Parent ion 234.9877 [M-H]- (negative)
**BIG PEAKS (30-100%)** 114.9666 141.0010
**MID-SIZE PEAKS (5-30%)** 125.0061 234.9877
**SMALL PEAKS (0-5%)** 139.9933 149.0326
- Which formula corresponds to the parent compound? C8H6F2O4S
- Best-matching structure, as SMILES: O=C(O)c1cccc(S(=O)(=O)C(F)F)c1
- Instrument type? Orbitrap ID-X
- Collision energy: 20% (normalized)
